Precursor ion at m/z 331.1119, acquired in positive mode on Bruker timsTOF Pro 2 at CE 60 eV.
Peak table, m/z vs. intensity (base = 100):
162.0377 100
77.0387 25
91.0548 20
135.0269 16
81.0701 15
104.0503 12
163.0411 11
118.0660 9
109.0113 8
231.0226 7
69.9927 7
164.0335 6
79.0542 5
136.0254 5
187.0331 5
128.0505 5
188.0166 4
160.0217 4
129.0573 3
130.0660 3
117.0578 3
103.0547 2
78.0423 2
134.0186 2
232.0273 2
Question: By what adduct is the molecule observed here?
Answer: [M+H]+
Question: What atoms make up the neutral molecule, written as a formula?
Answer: C17H18N2O3S
Question: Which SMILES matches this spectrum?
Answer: O=C(NC1CCCCC1C(=O)O)c1cc(-c2ccccc2)ns1
